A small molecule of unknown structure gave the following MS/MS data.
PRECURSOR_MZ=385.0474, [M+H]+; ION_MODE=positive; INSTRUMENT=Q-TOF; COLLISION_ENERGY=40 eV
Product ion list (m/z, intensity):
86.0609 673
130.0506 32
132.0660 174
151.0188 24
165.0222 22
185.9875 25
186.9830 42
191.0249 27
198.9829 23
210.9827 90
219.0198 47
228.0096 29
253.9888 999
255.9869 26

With [M+H]+ as the ion type, we get M = 385.0474 - 1.0073 = 384.0401.
Accurate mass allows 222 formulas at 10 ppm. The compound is C15H14Cl2N4O4 (+2.4 ppm, 10 rings plus double bonds).
With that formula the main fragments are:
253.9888 C10H6Cl2N3O+, loss of C5H9NO3
210.9827 C9H5Cl2N2+, loss of C6H10N2O4
132.0660 C5H10NO3+, loss of C10H5Cl2N3O
130.0506 C5H8NO3+, loss of C10H7Cl2N3O
86.0609 C4H8NO+, loss of C11H7Cl2N3O3
What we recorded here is 4-{[1-(2,4-dichlorophenyl)-1H-pyrazol-3-yl]carbamoyl}morpholine-2-carboxylic acid, with formula C15H14Cl2N4O4 and SMILES O=C(O)C1CN(C(=O)Nc2ccn(-c3ccc(Cl)cc3Cl)n2)CCO1.
